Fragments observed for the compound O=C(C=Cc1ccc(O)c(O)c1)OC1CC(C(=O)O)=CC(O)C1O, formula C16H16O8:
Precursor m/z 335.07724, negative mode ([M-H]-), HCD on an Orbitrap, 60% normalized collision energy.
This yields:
strong (>30%): 135.04434 [C8H7O2-]
medium (5-30%): 93.03396 [C6H5O-] 133.02882 [C8H5O2-] 134.03662 [C8H6O2-] 161.02356 [C9H5O3-] 179.03410 [C9H7O4-]
weak (<5%): 73.02886 [C3H5O2-] 83.04962 [C5H7O-] 137.02365 [C7H5O3-] 252.04187 [C15H8O4-]
